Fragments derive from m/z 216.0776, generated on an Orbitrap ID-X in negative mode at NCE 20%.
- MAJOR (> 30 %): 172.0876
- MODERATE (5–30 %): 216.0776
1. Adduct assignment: [M-H]-
2. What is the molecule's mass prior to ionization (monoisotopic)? 217.0851
3. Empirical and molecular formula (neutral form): C11H11N3O2
4. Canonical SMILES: C(=O)(O)c1cc(C2CC2)nc2c1cnn2C
